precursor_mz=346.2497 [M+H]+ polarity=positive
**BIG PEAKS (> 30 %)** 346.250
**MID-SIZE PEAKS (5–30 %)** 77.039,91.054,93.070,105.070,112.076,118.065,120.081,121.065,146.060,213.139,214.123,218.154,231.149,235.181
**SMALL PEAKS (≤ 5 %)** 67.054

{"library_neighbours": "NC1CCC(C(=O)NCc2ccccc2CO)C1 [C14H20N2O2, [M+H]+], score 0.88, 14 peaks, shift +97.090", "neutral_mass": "345.2416", "formula": "C20H31N3O2", "fragments": "214.123 C14H16NO+, 120.081 C8H10N+, 118.065 C8H8N+", "groups": "amide; primary amine; tertiary amine; benzene ring; morpholine", "smiles": "CC1CN(Cc2ccccc2CNC(=O)C2CCC(N)C2)CC(C)O1", "instrument": "Bruker timsTOF Pro 2", "collision_energy": "stepped 20/40/60 eV", "ccs": "185.3"}
